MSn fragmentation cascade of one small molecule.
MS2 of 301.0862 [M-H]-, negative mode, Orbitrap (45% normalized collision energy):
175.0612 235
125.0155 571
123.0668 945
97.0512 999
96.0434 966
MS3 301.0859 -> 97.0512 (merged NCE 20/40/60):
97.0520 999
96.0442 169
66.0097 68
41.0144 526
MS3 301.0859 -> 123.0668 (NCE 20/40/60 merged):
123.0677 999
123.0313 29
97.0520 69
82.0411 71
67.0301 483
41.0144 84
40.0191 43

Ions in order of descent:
C15H14ClN4O- -(C12H9ClO)-> C3H5N4-
1. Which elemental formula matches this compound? C15H15ClN4O
2. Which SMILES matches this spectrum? Cc1nc(NCc2ccc(-c3cccc(Cl)c3C)o2)n[nH]1
